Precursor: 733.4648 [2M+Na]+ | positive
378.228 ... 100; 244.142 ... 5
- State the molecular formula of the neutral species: C20H29N5O
- Structure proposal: CN(C(=O)c1cc(C2CC2)n(C(C)(C)C)n1)C1CCCc2c1cnn2C
- Instrument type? Bruker timsTOF Pro 2
- Collision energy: 40 eV
- CCS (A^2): 286.3
